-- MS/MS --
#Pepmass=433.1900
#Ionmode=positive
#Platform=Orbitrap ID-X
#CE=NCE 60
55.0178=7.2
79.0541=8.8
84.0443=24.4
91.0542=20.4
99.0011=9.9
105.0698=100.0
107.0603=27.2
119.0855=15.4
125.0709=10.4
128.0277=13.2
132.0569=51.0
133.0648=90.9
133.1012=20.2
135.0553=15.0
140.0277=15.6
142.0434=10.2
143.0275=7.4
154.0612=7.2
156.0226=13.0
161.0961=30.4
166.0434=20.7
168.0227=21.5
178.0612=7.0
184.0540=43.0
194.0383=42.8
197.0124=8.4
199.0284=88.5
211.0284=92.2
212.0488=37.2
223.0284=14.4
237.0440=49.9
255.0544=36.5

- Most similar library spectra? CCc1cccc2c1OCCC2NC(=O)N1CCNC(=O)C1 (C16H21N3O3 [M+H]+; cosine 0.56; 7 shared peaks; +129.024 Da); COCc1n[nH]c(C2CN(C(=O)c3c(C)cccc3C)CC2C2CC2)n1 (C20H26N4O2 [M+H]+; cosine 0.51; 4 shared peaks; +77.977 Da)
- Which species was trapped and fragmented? [M+H]+
- Which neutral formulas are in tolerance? C21H28N4O4S (-0.9 ppm), C29H24N2O2 (-2.4 ppm), C27H23F3N2 (+3.2 ppm), C15H33ClN4O6S (+4.1 ppm); 85 CHNOPSFCl formulas within 5 ppm
- Formula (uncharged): C21H28N4O4S
- Can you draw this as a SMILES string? CCc1ccc(OCC(O)Cn2c(SC(C)CC)nc3c2c(=O)[nH]c(=O)n3C)cc1
